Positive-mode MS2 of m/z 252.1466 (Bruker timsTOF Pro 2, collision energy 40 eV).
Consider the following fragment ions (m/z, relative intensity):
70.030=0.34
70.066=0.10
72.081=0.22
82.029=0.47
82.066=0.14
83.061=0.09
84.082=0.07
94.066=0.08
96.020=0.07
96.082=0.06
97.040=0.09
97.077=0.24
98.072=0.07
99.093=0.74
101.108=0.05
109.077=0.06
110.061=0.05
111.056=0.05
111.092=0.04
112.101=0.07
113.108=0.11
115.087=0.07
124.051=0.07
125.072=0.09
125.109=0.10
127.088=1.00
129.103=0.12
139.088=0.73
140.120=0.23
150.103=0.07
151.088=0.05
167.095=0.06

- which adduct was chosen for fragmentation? [M+H]+
- Predicted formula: C11H17N5O2
- Structural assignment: c1nnn(CC)c1C(=O)N1CC(=O)N(C)C(C)C1
- Molecule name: 4-(1-ethyl-1H-1,2,3-triazole-5-carbonyl)-1,6-dimethylpiperazin-2-one
